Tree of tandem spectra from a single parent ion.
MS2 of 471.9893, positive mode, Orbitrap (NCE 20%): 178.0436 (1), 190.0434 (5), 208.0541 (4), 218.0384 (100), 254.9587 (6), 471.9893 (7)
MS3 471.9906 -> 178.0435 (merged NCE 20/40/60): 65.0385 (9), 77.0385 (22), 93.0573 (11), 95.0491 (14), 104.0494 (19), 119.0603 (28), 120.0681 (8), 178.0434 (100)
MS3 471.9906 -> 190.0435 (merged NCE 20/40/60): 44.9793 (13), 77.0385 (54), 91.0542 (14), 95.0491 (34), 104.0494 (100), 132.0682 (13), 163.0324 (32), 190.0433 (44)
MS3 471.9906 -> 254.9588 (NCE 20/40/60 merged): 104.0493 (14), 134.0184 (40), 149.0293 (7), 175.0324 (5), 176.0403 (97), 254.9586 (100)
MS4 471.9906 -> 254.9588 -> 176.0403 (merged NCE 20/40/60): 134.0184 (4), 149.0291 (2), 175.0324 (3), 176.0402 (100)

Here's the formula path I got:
C19H15BrN5OS2+ -(C11H7BrN2OS)-> C8H8N3S+
C19H15BrN5OS2+ -(C10H7BrN2OS)-> C9H8N3S+
C19H15BrN5OS2+ -(C10H7N3OS)-> C9H8BrN2S+ -(Br)-> C9H8N2S+
Which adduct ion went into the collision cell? [M+H]+
Which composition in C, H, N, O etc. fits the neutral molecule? C19H14BrN5OS2
Structure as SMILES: O=C(CSc1ncn(-c2ccccc2)n1)Nc1nc(-c2ccc(Br)cc2)cs1
